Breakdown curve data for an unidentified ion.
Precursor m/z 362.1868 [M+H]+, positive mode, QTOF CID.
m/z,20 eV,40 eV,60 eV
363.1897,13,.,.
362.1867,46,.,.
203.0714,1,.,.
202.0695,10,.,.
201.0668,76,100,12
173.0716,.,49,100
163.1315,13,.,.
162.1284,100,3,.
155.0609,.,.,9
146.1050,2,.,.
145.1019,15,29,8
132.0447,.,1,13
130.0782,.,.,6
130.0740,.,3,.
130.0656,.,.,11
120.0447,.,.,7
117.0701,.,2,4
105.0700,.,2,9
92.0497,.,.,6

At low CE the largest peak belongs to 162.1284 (C11H16N+); by high CE, 173.0716 (C10H9N2O+) is largest.
1. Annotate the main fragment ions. 201.0668 C11H9N2O2+, 173.0716 C10H9N2O+, 162.1284 C11H16N+, 145.1019 C11H13+, 130.0656 C9H8N+
2. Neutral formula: C22H23N3O2
3. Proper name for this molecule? 2-{3-[2-(4-methylphenyl)pyrrolidin-1-yl]-3-oxopropyl}-3,4-dihydroquinazolin-4-one
4. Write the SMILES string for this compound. Cc1ccc(C2CCCN2C(=O)CCc2nc3ccccc3c(=O)[nH]2)cc1
